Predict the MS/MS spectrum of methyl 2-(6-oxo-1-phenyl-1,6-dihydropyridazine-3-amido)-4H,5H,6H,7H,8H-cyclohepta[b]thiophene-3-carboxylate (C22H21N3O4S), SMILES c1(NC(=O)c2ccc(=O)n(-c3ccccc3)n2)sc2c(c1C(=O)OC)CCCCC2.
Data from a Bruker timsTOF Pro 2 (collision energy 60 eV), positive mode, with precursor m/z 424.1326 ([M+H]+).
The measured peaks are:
**abundant** 77.040, 115.055, 220.043
**less abundant** 92.051, 105.046, 105.071, 130.066, 143.060, 147.027, 149.037, 158.061, 164.053, 165.996, 171.056, 192.049, 199.050
Ion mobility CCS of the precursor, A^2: 206.0
